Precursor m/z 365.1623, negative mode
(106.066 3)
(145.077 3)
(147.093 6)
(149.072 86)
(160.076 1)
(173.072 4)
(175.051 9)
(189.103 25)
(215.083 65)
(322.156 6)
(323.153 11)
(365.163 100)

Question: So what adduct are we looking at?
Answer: [M-H]-
Question: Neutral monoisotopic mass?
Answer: 366.1692
Question: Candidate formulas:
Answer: C14H27ClF4N2O2 (-0.4 ppm), C20H22N4O3 (+1.1 ppm), C17H23FN4O4 (-2.1 ppm); 66 CHNOPSFCl formulas within 10 ppm
Question: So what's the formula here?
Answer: C20H22N4O3
Question: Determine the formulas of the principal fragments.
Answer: 323.153 C18H19N4O2-, 215.083 C12H11N2O2-, 189.103 C11H13N2O-, 175.051 C9H7N2O2-, 149.072 C8H9N2O-
Question: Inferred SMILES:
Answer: CC(=O)Nc1cccc2c1CCN(C(=O)Nc1ccc(C)c(C(N)=O)c1)C2
Question: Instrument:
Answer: Bruker timsTOF Pro 2
Question: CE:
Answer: 20/40/60 eV combined
Question: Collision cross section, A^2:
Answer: 183.0
